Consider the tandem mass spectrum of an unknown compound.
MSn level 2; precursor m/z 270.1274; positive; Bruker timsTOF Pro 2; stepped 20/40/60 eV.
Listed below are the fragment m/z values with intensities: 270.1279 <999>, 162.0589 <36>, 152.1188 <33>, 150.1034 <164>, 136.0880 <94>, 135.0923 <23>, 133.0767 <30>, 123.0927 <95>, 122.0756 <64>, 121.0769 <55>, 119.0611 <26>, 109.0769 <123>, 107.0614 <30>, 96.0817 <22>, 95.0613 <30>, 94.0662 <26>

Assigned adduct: [M+H]+. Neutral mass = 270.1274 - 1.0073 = 269.1201 Da.
Mass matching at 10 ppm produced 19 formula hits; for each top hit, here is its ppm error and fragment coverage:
C12H19N3O2S +1.2 ppm, 100%
C9H20FN3O3S -3.0 ppm, 96%
C10H24NO3PS -4.9 ppm, 97%
C12H16FN3O3 +9.5 ppm, 100%
C12H19N3O2S or C12H16FN3O3? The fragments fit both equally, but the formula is C12H19N3O2S (+1.2 ppm, RDBE 5).
Interpretation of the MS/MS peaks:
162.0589 C6H12NO2S+, loss of C6H8N2
152.1188 C8H14N3+, loss of C4H6O2S
150.1034 C8H12N3+, loss of C4H8O2S
136.0880 C7H10N3+, loss of C5H10O2S
133.0767 C8H9N2+, loss of C4H11NO2S
123.0927 C7H11N2+, loss of C5H9NO2S
121.0769 C7H9N2+, loss of C5H11NO2S
109.0769 C6H9N2+, loss of C6H11NO2S
Substructure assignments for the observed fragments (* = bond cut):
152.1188 *N1CCCc2c(cnn2C)C1
150.1034 *N1CCCc2c(cnn2C)C1
136.0880 *N1CCCc2c(cnn2*)C1
133.0767 *CCCc1c(C*)cnn1C
The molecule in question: 5-(but-3-ene-1-sulfonyl)-1-methyl-1H,4H,5H,6H,7H,8H-pyrazolo[4,3-c]azepine (C12H19N3O2S), SMILES C1CCc2c(cnn2C)CN1S(=O)(=O)CCC=C.
